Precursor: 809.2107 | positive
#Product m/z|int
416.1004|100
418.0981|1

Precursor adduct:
[2M+Na]+
Molecular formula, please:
C19H15F4N3O2
Instrument:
Bruker timsTOF Pro 2
Collision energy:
20 eV
Collision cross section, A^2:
279.0
